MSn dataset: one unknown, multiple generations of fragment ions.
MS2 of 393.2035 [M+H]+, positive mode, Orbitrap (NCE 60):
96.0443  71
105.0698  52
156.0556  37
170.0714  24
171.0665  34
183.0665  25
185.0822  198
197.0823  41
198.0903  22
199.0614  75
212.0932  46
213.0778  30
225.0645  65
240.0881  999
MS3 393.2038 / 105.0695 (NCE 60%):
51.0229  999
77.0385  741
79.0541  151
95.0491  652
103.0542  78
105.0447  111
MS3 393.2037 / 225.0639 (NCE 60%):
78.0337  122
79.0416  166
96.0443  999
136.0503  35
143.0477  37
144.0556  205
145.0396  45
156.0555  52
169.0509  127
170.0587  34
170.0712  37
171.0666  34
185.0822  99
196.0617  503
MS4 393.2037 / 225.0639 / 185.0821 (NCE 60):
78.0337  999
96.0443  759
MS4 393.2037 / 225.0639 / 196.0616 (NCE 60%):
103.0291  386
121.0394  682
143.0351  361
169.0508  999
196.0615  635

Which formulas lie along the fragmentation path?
C21H25N6O2+, minus C13H16N6O2 gives C8H9+
C21H25N6O2+, minus C10H18NO gives C11H7N5O+, minus CHO gives C10H6N5+
Formula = C21H24N6O2
Smiles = COC1C2CC3CN(C(=O)Nc4c(-c5cnn(C)c5)nc5ccccn45)C1C3C2
